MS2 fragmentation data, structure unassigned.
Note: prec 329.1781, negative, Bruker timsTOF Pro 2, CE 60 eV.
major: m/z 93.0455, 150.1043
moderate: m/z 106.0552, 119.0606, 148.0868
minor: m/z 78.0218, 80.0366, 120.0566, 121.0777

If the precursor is [M-H]-, then M = 329.1781 + 1.0073 = 330.1854 Da.
Taking C18H23FN4O from the 32 candidates at 10 ppm (-0.6 ppm error, RDBE 9).
Working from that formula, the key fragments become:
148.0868 C8H10N3-, loss of C10H12FNO
119.0606 C7H7N2-, loss of C11H15FN2O
93.0455 C5H5N2-, loss of C13H17FN2O
The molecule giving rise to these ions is Cc1ccc(C(C)NC(=O)N2CCC(c3c[nH]cn3)CC2)cc1F (C18H23FN4O).
